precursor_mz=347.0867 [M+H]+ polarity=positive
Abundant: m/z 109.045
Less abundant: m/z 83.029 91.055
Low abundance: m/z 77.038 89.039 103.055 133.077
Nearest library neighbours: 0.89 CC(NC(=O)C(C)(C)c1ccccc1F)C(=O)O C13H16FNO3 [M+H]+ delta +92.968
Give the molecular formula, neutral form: C17H15FN2O3S
Which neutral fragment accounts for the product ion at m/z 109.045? C10H10N2O3S
Structure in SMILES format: Cc1cccc(-c2noc(CS(=O)(=O)Cc3ccc(F)cc3)n2)c1
Instrument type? Bruker timsTOF Pro 2
CE: 60 eV
Collision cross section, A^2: 171.3
